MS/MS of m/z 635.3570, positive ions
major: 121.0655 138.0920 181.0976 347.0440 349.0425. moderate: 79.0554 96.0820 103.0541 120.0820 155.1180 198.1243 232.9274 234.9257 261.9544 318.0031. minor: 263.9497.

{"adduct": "[2M+H]+", "formula": "C17H23N3O3", "fragments": "181.0976 C9H13N2O2+, 138.0920 C8H12NO+, 121.0655 C8H9O+", "smiles": "Cc1noc(C)c1C(C)CNC(=O)NC(CO)c1ccccc1", "instrument": "Bruker timsTOF Pro 2", "collision_energy": "60 eV", "ccs": "240.5"}
